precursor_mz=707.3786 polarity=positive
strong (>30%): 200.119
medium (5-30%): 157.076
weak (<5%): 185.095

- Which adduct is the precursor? [2M+H]+
- Formula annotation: C19H23N5O2
- Fragment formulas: 200.119 C12H14N3+, 157.076 C10H9N2+
- Which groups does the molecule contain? tertiary amine, aniline nitrogen, nitrile, benzene ring, piperazine
- Candidate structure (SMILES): N#Cc1ccccc1N1CCN(Cc2nnc(C3CCCOC3)o2)CC1
- Which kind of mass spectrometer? Bruker timsTOF Pro 2
- Energy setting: 60 eV
- CCS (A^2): 259.2
